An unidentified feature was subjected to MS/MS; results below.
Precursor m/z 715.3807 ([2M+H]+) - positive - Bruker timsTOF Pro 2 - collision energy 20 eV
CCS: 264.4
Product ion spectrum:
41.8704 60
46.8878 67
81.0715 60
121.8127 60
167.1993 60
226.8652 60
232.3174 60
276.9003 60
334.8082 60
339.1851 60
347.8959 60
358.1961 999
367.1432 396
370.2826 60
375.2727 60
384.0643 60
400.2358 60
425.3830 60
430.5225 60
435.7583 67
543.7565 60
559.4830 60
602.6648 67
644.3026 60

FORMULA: C20H24FN3O2
SMILES: C1(c2nc(C(=O)N3CCC(Nc4ccc(F)cc4)CC3)co2)CCCC1
